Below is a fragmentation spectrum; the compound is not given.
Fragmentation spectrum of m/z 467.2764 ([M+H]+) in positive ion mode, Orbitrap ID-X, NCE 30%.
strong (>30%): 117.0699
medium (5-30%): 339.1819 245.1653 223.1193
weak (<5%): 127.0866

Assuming [M+H]+, what neutral mass results? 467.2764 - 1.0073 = 466.2691 Da.
55 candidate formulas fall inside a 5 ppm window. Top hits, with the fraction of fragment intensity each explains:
C25H34N6O3 -0.2 ppm, 100%
C16H36FN10O3P -0.5 ppm, 100%
C25H42N2O2S2 +0.8 ppm, 100%
C20H35ClN10O +1.6 ppm, 100%
C24H38N2O7 +2.6 ppm, 95%
Candidate C25H34N6O3 preferred (-0.2 ppm, RDBE 12); candidates such as C25H42N2O2S2 achieve the same coverage only with more heteroatom kinds.
Reading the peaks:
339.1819 C19H23N4O2+, loss of C6H12N2O
245.1653 C15H21N2O+, loss of C10H14N4O2
223.1193 C10H15N4O2+, loss of C15H20N2O
127.0866 C6H11N2O+, loss of C19H24N4O2
117.0699 C9H9+, loss of C16H26N6O3
Candidate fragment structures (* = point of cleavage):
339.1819 *Cc1ccc(C(C)Nc2nccc(N3C(=O)OCC3C(C)C)n2)cc1
245.1653 *C(C)c1ccc(CN2CCN(C(C)=O)CC2)cc1
223.1193 *Nc1nccc(N2C(=O)OCC2C(C)C)n1
127.0866 *N1CCN(C(C)=O)CC1
Taken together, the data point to Mutant IDH1 inhibitor (C25H34N6O3; N1(C(C)=O)CCN(Cc2ccc(C(C)Nc3nccc(N4C(=O)OCC4C(C)C)n3)cc2)CC1).
